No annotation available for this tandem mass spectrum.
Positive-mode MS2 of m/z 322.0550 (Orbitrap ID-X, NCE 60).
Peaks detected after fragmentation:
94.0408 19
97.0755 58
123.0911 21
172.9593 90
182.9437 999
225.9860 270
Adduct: [M+H]+
Formula: C14H16BrN3O
Groups: amide, benzene ring, pyrazole, aryl bromide
Smiles: Cc1cc(C)n(CCNC(=O)c2cccc(Br)c2)n1
